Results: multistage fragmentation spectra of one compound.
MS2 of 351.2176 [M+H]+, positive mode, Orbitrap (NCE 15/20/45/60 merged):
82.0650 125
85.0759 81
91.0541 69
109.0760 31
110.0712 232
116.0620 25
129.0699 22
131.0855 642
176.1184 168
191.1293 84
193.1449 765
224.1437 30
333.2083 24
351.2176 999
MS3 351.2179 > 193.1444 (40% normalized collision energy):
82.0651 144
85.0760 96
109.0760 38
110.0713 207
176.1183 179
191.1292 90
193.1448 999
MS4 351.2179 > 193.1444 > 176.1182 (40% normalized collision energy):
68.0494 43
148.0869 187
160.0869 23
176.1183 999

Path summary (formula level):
C21H27N4O+ -(C11H10O)-> C10H17N4+ -(H3N)-> C10H14N3+
formula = C21H26N4O
smiles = C(C(=O)N1CCC(c2nnc3n2CCC3)CC1)c1ccc2c(c1)CCC2
